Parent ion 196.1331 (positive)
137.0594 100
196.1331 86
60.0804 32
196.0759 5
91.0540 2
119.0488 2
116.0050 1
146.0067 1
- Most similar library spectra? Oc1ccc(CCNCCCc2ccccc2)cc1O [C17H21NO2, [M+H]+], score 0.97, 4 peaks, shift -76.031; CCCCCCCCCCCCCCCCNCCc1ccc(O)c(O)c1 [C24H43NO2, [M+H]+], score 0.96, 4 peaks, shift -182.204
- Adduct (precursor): [M]+
- MolecularFormula: C11H18NO2+
- Formula, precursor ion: C11H18NO2+
- Which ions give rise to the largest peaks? 137.0594 C8H9O2+, 60.0804 C3H10N+
- Name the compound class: Benzenoids / Phenols
- Structural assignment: C[N+](C)(C)CCc1ccc(O)c(O)c1
- Identity: Coryneine
- Instrument: Orbitrap ID-X
- Collision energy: NCE 20
